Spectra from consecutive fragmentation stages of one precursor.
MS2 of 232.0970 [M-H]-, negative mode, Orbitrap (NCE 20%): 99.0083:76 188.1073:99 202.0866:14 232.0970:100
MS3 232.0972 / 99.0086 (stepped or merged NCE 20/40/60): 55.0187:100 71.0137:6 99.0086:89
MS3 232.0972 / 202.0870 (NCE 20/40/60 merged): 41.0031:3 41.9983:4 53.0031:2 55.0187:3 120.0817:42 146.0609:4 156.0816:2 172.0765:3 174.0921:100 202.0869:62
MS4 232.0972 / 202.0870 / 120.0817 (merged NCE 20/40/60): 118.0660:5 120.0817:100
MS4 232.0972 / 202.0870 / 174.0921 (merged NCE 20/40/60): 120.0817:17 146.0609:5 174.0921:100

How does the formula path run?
C13H14NO3-, minus C9H11N gives C4H3O3-
C13H14NO3-, minus CH2O gives C12H12NO2-, minus C4H2O2 gives C8H10N-
C13H14NO3-, minus CH2O gives C12H12NO2-, minus CO gives C11H12NO-
1. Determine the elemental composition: C13H15NO3
2. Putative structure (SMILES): Cc1ccc(N2CC(C(=O)O)CC2=O)cc1C
